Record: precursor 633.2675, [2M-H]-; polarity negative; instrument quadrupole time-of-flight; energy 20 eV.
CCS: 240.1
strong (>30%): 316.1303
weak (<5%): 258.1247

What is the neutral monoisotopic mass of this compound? 317.1376. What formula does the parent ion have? C32H37N6O8-. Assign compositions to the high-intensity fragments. 316.1303 C16H18N3O4-. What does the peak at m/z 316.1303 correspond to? C16H18N3O4-. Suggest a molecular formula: C16H19N3O4. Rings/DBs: 9. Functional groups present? carboxylic acid, amide, benzene ring, pyrazole. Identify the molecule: 2-(3-{[5-methyl-1-(propan-2-yl)-1H-pyrazol-3-yl]carbamoyl}phenoxy)acetic acid. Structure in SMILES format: Cc1cc(NC(=O)c2cccc(OCC(=O)O)c2)nn1C(C)C.
